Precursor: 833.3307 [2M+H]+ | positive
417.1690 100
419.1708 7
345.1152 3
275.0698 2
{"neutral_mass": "416.1615", "formula": "C21H25ClN4O3", "rdbe": "11", "smiles": "CC1(C)CN(C(=O)c2nc(C3CC3)n(-c3ccccc3Cl)n2)CC2(CCOC2)O1", "instrument": "Bruker timsTOF Pro 2", "collision_energy": "40 eV", "ccs": "282.1"}
